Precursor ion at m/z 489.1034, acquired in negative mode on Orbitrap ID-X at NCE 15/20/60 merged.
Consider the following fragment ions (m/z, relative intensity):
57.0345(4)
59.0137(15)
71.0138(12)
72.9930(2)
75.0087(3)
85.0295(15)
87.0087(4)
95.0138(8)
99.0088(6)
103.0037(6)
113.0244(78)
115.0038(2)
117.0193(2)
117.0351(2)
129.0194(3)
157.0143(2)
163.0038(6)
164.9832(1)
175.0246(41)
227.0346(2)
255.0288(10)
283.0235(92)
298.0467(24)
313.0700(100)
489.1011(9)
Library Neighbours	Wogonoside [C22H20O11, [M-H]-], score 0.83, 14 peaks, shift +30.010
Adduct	[M-H]-
Formula	C23H22O12
Fragments	313.0700 C17H13O6-; 175.0246 C6H7O6-; 113.0244 C5H5O3-
Class	Flavonoids / Flavonoid glycosides
Np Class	Shikimates and Phenylpropanoids; Flavonoids
Smiles	COc1ccc(-c2cc(=O)c3c(O)c(OC)c(OC4OC(C(=O)O)C(O)C(O)C4O)cc3o2)cc1
Name	Comanthoside B
Reported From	Comanthosphace japonica
